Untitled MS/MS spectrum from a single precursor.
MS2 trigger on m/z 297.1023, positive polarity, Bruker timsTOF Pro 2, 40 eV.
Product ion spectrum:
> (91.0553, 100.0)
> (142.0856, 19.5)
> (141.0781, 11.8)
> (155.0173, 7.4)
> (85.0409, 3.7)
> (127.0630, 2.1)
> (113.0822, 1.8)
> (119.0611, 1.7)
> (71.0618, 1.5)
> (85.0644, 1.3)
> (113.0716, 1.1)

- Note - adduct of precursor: [M+H]+
- Chemical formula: C12H16N4O3S
- Any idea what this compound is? N-{[3-(dimethylamino)-1,2,4-oxadiazol-5-yl]methyl}-4-methylbenzene-1-sulfonamide
- SMILES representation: Cc1ccc(S(=O)(=O)NCc2nc(N(C)C)no2)cc1
